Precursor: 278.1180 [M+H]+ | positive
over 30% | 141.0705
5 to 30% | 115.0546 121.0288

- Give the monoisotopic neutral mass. 277.1103
- Candidate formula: C18H15NO2
- Annotate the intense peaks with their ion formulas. 141.0705 C11H9+; 121.0288 C7H5O2+
- In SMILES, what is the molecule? c12ccccc1cc(CNC(=O)c1cccc(O)c1)cc2
- Instrument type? Bruker timsTOF Pro 2
- Which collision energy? 20/40/60 eV combined
- Collision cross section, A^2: 170.1
